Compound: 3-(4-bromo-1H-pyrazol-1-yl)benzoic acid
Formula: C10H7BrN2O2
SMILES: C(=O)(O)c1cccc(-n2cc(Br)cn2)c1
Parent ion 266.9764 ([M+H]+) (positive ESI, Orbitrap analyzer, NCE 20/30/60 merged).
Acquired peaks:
<pre>
266.9762, 92
248.9656, 100
238.9815, 9
220.9711, 18
193.9602, 66
142.0526, 79
133.0522, 11
115.0416, 9
</pre>
